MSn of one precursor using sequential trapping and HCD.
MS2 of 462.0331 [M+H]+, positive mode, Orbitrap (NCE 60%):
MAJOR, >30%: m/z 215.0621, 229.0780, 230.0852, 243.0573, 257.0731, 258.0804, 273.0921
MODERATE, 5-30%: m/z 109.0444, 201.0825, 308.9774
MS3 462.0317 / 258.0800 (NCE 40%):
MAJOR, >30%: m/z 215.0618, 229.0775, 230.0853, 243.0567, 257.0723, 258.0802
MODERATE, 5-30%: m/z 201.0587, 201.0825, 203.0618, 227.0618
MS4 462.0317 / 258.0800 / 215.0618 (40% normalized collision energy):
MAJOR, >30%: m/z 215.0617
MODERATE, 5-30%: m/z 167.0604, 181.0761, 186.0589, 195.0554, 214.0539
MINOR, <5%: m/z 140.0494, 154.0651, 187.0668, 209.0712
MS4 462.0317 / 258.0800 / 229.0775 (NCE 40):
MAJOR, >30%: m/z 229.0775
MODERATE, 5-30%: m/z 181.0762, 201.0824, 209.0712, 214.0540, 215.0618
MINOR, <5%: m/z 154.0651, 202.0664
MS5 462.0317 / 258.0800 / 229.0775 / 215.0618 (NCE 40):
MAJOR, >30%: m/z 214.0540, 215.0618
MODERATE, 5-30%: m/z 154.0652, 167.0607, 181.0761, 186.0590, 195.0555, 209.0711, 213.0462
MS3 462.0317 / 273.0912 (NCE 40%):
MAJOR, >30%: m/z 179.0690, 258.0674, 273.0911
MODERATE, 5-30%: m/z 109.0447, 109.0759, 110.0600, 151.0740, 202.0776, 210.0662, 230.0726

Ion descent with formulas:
C16H18FIN3O4+, minus C2H7INO2 gives C14H11FN2O2+, minus C2H3O gives C12H8FN2O+
C16H18FIN3O4+, minus C2H7INO2 gives C14H11FN2O2+, minus CHO gives C13H10FN2O+, minus CH2 gives C12H8FN2O+
Q: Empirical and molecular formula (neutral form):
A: C16H17FIN3O4
Q: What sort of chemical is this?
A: Pyridinecarboxylic acids and derivatives
Q: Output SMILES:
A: Cc1cc(C(=O)NOCCO)c(Nc2ccc(I)cc2F)n(C)c1=O
